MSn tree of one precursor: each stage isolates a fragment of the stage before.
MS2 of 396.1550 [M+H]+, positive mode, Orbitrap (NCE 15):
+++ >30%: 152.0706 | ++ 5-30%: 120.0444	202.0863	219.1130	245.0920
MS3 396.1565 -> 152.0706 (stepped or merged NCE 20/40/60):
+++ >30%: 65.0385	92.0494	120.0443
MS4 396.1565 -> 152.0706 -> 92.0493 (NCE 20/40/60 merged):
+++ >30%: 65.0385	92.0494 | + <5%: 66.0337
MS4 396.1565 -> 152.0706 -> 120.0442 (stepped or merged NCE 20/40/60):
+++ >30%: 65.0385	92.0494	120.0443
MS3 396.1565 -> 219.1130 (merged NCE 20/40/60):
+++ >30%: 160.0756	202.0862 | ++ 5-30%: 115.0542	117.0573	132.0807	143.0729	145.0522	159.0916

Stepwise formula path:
C21H22N3O5+ -(C13H12N2O3)-> C8H10NO2+ -(C2H4O2)-> C6H6N+
C21H22N3O5+ -(C13H12N2O3)-> C8H10NO2+ -(CH4O)-> C7H6NO+
C21H22N3O5+ -(C9H7NO3)-> C12H15N2O2+
1. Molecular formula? C21H21N3O5
2. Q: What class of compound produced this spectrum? Organic acids and derivatives > Carboxylic acids and derivatives
3. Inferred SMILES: COC(=O)c1ccccc1NC(=O)NC(Cc1c[nH]c2ccccc12)C(=O)OC
